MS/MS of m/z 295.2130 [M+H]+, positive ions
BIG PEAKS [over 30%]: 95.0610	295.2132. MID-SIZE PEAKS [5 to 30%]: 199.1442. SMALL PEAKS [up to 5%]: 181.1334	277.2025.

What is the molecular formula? C15H26N4O2. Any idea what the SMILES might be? c1nn(C)cc1CN1CCN(CC2(O)CCOCC2)CC1. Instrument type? Bruker timsTOF Pro 2. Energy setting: 20 eV. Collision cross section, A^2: 176.7.
